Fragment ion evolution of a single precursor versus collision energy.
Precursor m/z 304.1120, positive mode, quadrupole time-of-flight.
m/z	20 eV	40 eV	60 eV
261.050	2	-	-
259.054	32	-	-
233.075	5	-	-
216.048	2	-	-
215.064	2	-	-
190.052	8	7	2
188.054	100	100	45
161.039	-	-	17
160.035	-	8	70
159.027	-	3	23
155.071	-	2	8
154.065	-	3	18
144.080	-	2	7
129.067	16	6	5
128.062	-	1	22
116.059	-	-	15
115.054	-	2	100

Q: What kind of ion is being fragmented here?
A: [M+H]+
Q: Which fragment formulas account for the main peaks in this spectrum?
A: 259.054 C13H11N2O2S+, 188.054 C11H10NS+, 160.035 C10H8S+, 159.027 C10H7S+, 129.067 C5H9N2O2+
Q: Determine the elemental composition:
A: C15H17N3O2S
Q: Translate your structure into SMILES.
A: CCNC(=O)NC(=O)CNc1cccc(-c2ccsc2)c1
